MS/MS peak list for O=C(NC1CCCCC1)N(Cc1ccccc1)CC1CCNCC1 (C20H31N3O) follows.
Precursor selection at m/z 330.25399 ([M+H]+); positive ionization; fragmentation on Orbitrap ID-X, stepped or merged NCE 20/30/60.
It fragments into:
No.,m/z,Abundance (%),label
1,55.05409,2,C4H7+
2,83.08532,3,C6H11+
3,91.05406,44,C7H7+
4,98.09631,100,C6H12N+
5,205.17010,36,C13H21N2+
6,231.14957,9,C14H19N2O+
7,330.25414,33,C20H32N3O+
